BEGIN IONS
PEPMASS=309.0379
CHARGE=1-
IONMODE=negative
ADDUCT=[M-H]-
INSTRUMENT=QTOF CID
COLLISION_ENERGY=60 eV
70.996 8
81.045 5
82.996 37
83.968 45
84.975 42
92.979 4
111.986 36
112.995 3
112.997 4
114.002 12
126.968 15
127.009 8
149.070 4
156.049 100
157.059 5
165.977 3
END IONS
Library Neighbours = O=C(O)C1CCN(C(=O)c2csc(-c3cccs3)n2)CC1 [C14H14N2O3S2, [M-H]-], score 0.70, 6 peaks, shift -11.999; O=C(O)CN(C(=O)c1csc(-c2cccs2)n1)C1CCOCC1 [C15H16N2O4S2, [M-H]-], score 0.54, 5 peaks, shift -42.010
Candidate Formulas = C13H14N2O3S2 (+1.9 ppm), C9H13F2N4O2PS (-4.2 ppm), C15H12F2O3S (-7.6 ppm); 83 CHNOPSFCl formulas within 10 ppm
Formula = C13H14N2O3S2
Groups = carboxylic acid; amide; thiophene; thiazole
Smiles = OC(=O)CN(CCC)C(=O)c1csc(-c2cccs2)n1
Name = 2-{N-propyl-1-[2-(thiophen-2-yl)-1,3-thiazol-4-yl]formamido}acetic acid
